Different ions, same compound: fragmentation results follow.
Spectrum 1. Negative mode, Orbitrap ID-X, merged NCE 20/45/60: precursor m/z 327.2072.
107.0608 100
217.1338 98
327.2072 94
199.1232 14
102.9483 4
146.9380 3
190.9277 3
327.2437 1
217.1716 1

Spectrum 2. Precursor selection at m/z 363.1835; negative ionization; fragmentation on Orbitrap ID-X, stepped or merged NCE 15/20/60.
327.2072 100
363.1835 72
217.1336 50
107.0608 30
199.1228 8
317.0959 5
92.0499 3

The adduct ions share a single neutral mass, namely 328.2145 from 327.2072 as [M-H]-; 328.2141 from 363.1835 as [M+Cl]-.
- Formula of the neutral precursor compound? C20H28N2O2
- Which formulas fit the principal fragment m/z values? from the [M-H]- precursor, 217.1338 C13H17N2O-; 199.1232 C13H15N2-; 107.0608 C6H7N2-
- Elucidated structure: O=C(Nc1ccccc1NC(=O)C1CCCCC1)C1CCCCC1
- Identified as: N-{2-[(cyclohexylcarbonyl)amino]phenyl}cyclohexanecarboxamide
